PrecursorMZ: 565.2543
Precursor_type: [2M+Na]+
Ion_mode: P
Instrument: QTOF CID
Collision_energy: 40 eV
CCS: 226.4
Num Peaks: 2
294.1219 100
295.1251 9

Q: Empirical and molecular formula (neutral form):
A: C15H17N3O2
